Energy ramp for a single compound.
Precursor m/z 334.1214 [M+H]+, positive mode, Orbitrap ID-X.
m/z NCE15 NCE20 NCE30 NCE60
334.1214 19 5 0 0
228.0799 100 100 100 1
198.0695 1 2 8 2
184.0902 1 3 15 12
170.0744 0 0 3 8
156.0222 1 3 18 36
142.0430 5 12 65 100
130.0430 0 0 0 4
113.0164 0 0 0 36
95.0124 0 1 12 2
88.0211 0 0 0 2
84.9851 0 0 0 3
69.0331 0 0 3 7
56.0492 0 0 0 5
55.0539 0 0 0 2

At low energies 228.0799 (C9H14N3O2S+) dominates the spectrum; 142.0430 (C5H8N3S+) does so at high energies.
1. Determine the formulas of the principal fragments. 228.0799 C9H14N3O2S+; 184.0902 C8H14N3S+; 156.0222 C5H6N3OS+; 142.0430 C5H8N3S+; 113.0164 C4H5N2S+; 95.0124 C5H3O2+
2. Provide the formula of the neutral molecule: C16H19N3O3S
3. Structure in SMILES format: CCc1nnc(NC(=O)C2(C)COC(c3ccccc3)OC2)s1
4. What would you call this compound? N-(5-ethyl-1,3,4-thiadiazol-2-yl)-5-methyl-2-phenyl-1,3-dioxane-5-carboxamide
